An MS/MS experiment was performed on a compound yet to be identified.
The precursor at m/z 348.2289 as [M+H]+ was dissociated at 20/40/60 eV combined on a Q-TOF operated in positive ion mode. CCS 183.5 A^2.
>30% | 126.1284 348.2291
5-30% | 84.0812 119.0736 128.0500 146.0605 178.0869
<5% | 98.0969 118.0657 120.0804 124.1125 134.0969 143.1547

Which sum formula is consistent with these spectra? C19H29N3O3. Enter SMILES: c1cccc(CC(NC(=O)OC)C(=O)NC2CCN(CCC)CC2)c1.
